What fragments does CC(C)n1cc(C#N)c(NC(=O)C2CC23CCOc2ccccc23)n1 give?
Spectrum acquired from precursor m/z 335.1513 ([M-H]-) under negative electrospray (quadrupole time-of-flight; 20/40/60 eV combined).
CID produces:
> mz=106.029 int=100 C6H4NO-
> mz=335.152 int=97 C19H19N4O2-
> mz=149.083 int=53 C7H9N4-
> mz=159.081 int=50 C11H11O-
> mz=185.061 int=14 C12H9O2-
> mz=141.071 int=14 C11H9-
> mz=157.065 int=8 C11H9O-
> mz=107.037 int=3 C4H3N4-
> mz=143.051 int=2 C10H7O-
Collision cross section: 187.3
